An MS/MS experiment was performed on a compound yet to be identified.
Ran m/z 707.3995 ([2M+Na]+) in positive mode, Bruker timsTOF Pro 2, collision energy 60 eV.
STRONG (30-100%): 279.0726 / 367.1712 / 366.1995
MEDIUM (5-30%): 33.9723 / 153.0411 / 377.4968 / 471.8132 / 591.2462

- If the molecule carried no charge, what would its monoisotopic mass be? 342.2056
- Identify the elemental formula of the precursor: C38H52N8NaO4+
- From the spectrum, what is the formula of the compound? C19H26N4O2
- Ring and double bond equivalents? 9
- What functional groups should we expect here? lactam, methoxy, secondary amine, benzene ring, pyrazole
- Structure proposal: COCC(Cc1ccccc1)NC1CCC(=O)NC1c1ccnn1C
